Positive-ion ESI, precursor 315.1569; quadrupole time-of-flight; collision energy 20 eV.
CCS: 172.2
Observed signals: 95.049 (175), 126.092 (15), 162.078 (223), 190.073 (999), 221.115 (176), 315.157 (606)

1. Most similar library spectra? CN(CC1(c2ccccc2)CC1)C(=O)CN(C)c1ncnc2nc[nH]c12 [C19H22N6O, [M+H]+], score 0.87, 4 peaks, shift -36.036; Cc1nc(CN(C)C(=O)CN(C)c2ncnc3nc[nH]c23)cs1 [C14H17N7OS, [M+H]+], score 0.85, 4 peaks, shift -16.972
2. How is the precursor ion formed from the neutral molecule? [M+H]+
3. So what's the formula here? C15H18N6O2
4. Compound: N-methyl-2-[methyl(7H-purin-6-yl)amino]-N-[(2-methylfuran-3-yl)methyl]acetamide
5. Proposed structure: Cc1occc1CN(C)C(=O)CN(C)c1ncnc2nc[nH]c12
